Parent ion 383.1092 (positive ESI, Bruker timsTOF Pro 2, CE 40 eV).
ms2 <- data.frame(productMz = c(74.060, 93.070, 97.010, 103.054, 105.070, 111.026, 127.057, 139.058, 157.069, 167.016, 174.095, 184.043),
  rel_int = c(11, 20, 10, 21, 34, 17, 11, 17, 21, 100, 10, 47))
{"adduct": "[M+H]+", "neutral_mass": "382.1021", "candidate_formulas": "C17H22N2O4S2 (-0.5 ppm), C13H19FN2O10 (-1.2 ppm), C13H15F5N6S (+5.3 ppm), C14H21ClF2N4O2S (-5.9 ppm); 165 CHNOPSFCl formulas within 10 ppm", "formula": "C17H22N2O4S2", "fragments": "184.043 C8H10NO2S+; 167.016 C8H7O2S+; 105.070 C8H9+", "smiles": "O=C(NC1CCOC2(CCSC2)C1)NC1CS(=O)(=O)c2ccccc21"}
